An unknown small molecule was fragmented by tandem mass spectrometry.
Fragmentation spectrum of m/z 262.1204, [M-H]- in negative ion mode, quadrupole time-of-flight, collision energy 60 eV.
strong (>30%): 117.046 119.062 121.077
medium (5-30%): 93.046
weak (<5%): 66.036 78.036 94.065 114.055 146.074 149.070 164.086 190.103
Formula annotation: C13H17N3O3. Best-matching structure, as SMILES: O=C(O)C1CCN(C(=O)c2n[nH]c3c2CCCC3)C1.
